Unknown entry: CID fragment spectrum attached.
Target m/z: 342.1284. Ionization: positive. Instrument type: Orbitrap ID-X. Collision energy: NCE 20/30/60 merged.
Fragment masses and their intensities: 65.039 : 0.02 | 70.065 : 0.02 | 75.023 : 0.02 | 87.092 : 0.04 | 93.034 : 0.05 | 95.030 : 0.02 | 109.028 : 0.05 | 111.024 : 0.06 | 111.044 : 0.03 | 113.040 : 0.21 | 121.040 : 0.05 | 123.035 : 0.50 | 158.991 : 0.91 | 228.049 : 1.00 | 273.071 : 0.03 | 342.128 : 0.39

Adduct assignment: [M+H]+. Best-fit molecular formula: C15H20FN3O3S. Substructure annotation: amide, secondary amine, sulfonamide, benzene ring, piperazine, pyrrolidine, aryl fluoride. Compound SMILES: O=C(C1CCCN1S(=O)(=O)c1ccccc1F)N1CCNCC1.
